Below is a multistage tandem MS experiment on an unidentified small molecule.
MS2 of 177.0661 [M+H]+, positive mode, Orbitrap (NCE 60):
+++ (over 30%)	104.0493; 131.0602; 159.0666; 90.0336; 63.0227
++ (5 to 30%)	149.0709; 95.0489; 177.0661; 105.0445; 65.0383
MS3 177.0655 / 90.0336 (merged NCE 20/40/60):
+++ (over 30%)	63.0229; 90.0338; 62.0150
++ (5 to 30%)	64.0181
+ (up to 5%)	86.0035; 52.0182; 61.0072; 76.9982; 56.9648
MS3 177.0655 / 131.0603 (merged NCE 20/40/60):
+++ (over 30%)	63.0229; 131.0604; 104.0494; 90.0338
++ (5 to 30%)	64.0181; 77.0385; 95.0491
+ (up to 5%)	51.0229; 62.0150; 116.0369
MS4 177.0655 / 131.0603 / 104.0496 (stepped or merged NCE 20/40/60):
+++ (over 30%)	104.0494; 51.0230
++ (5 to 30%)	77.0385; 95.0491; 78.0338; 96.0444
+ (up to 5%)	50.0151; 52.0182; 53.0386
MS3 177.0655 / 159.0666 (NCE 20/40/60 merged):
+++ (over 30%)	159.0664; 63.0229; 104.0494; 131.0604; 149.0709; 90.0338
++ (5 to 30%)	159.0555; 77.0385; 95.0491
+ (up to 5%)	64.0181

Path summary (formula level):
C9H9N2O2+, minus CH2O2 gives C8H7N2+, minus CHN gives C7H6N+
Neutral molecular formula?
C9H8N2O2
Structure, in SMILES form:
Cc1nc2c(C(=O)O)cccc2[nH]1
